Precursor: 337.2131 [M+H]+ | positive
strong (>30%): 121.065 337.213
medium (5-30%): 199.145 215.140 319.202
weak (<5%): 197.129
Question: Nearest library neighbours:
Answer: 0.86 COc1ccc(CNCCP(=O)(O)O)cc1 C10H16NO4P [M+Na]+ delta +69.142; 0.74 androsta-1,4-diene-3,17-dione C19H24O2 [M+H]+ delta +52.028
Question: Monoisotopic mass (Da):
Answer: 336.2049
Question: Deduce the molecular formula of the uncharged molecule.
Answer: C18H28N2O4
Question: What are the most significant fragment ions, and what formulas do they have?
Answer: 319.202 C18H27N2O3+; 215.140 C10H19N2O3+; 199.145 C10H19N2O2+; 197.129 C10H17N2O2+; 121.065 C8H9O+
Question: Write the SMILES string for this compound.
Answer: COc1cccc(COCC(=O)N2CCN(CC(C)(C)O)CC2)c1
Question: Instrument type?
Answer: Bruker timsTOF Pro 2
Question: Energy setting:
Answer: 20 eV
Question: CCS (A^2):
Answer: 175.9
